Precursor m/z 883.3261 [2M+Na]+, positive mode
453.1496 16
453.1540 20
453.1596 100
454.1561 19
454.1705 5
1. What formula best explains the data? C21H26N4O4S
2. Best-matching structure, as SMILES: Cc1noc(C)c1S(=O)(=O)N1CCCN(C(=O)CCc2c[nH]c3ccccc23)CC1
3. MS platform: Bruker timsTOF Pro 2
4. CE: 60 eV
5. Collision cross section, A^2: 273.8
